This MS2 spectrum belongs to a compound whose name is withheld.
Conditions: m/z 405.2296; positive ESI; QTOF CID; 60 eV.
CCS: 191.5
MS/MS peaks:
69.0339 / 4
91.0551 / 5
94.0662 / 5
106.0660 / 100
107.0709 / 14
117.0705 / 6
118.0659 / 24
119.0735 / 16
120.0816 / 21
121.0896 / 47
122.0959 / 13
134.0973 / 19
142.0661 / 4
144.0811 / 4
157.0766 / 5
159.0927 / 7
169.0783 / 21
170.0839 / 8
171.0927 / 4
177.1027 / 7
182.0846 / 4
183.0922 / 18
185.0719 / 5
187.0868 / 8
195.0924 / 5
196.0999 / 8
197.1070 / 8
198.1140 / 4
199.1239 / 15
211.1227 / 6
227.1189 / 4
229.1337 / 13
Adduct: [M+H]+
Neutral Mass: 404.2212
Precursor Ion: C24H29N4O2+
Fragments: 121.0896 C8H11N+, 118.0659 C8H8N+, 106.0660 C7H8N+
Formula: C24H28N4O2
Rdbe: 13
Groups: amide; benzene ring; pyridine; pyrazole
Smiles: O1CCC(C(=O)NCC(C)(C)c2ccncc2)C1c1ccnn1-c1ccccc1C
